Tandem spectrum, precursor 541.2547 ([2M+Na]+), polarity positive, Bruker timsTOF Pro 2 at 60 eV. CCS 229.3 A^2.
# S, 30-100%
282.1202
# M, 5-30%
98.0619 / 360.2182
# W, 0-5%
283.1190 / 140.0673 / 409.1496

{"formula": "C14H17N3O2", "groups": "amide, methoxy, benzene ring, pyrazole", "smiles": "COCC(=O)Nc1cc(CCc2ccccc2)n[nH]1"}
